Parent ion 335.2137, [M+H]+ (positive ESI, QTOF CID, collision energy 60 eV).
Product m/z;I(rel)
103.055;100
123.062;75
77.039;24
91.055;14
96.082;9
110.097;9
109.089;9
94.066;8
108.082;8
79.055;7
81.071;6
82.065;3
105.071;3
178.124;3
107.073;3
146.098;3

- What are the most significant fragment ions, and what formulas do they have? 123.062 C8H8F+, 110.097 C7H12N+, 109.089 C7H11N+, 96.082 C6H10N+, 81.071 C6H9+
- Assign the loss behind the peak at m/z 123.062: C11H20N2O2
- What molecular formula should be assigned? C19H27FN2O2
- Translate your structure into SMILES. CN1CCC(C2OCCC2C(=O)NCCc2ccccc2F)CC1
